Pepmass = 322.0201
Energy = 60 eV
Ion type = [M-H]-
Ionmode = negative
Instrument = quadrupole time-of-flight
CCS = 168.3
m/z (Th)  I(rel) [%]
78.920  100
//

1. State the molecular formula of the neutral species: C13H14BrN3O2
2. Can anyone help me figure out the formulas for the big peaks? 78.920 Br-
3. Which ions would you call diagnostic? 78.920 = bromide
4. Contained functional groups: amide, furan, pyrazole, aryl bromide
5. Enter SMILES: Cc1oc(Br)cc1C(=O)Nc1ccnn1C1CCC1
